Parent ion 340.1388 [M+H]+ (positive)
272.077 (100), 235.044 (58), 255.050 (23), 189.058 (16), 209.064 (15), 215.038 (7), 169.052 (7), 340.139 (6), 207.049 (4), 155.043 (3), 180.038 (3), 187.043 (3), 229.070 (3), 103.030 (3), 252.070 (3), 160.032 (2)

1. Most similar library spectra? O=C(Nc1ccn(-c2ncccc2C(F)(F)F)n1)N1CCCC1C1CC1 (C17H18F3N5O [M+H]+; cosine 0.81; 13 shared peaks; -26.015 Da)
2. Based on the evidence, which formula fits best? C15H16F3N5O
3. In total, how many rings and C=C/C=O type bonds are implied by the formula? 9
4. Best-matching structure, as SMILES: CC1(NC(=O)Nc2ccn(-c3ncccc3C(F)(F)F)n2)CCC1
5. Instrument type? Bruker timsTOF Pro 2
6. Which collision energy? stepped 20/40/60 eV
7. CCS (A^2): 175.2
